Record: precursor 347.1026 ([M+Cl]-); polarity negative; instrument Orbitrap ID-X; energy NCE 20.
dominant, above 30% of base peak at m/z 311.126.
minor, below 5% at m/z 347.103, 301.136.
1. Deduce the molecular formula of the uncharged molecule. C15H16N6O2
2. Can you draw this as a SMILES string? Cc1nccn1-c1cc(NCCNC(=O)c2ccco2)ncn1
